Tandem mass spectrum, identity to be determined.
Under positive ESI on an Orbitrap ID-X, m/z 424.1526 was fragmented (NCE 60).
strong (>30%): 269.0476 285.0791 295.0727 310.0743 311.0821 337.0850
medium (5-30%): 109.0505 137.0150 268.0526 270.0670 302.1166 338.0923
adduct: [M+H]+
formula: C22H22ClN5O2
smiles: CCNC(=O)CC1N=C(c2ccc(Cl)cc2)c2cc(OC)ccc2-n2c(C)nnc21
